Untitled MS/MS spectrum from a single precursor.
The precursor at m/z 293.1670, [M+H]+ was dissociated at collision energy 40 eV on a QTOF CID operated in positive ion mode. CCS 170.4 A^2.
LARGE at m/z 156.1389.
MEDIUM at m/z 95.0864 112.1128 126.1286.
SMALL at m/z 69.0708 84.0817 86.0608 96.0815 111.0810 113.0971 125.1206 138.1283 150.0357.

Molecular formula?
C16H21FN2O2
Substructures:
alcohol; tertiary amine; benzene ring; pyrrolidine; aryl fluoride
Structure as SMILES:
CCCC1(CO)CCN(Cc2nc3ccc(F)cc3o2)C1
Which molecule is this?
{1-[(6-fluoro-1,3-benzoxazol-2-yl)methyl]-3-propylpyrrolidin-3-yl}methanol
